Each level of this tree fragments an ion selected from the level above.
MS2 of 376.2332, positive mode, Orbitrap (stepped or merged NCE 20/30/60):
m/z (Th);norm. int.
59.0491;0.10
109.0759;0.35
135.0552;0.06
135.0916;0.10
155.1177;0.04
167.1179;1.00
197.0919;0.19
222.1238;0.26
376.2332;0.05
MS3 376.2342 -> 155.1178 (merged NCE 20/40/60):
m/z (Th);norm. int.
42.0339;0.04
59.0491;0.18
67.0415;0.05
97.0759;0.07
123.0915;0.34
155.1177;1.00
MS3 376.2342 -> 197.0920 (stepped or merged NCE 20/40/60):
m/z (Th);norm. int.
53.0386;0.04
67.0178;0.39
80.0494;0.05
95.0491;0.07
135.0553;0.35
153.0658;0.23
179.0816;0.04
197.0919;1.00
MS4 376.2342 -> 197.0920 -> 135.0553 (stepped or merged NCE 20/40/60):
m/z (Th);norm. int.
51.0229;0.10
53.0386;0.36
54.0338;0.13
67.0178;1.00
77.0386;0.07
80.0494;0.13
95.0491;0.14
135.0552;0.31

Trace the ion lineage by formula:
C19H30N5O3+ -(C11H15N3O2)-> C8H15N2O+
What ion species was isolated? [M+H]+. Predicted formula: C19H29N5O3. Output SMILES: c12c(C(=O)N(C)Cc3c(C)nn(CCOC)c3C)n[nH]c1C(C)OC(C)C2.
